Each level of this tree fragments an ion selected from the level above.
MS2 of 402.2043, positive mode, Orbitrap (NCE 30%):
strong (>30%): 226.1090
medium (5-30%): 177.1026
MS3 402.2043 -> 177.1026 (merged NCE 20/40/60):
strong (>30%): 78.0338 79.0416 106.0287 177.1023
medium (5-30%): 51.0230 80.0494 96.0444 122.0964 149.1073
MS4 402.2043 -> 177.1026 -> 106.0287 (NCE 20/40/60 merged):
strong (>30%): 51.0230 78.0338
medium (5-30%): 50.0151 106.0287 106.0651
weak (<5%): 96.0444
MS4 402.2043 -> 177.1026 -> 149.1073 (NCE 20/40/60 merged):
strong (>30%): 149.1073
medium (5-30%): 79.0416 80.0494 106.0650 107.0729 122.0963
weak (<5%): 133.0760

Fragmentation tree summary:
C22H24N7O+ -(C12H11N5)-> C10H13N2O+ -(C4H9N)-> C6H4NO+
C22H24N7O+ -(C12H11N5)-> C10H13N2O+ -(CO)-> C9H13N2+
Question: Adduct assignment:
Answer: [M+H]+
Question: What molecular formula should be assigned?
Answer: C22H23N7O
Question: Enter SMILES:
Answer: Cc1ccc(-c2nn(C(C)(C)CNC(=O)c3ccncc3)c3ncnc(N)c23)cc1
